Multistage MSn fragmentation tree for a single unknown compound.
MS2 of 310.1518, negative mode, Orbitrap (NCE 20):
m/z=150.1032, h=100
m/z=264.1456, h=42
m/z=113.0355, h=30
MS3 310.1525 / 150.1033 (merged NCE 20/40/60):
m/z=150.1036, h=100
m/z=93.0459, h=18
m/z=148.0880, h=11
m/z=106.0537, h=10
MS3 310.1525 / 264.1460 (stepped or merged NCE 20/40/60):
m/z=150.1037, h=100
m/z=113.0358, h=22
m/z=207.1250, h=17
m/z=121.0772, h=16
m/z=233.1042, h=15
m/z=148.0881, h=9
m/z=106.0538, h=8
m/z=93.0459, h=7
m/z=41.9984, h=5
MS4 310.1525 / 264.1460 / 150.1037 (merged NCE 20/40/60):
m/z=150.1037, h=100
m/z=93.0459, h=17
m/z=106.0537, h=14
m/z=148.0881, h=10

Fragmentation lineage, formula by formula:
C13H20N5O4-, minus C5H8N2O4 gives C8H12N3-
C13H20N5O4-, minus CH2O2 gives C12H18N5O2-, minus C4H6N2O2 gives C8H12N3-
Question: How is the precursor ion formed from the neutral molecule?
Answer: [M+HCOO]-
Question: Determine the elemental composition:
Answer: C12H19N5O2
Question: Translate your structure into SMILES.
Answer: CNC(=O)NCC(=O)N1CCC(c2cnc[nH]2)CC1
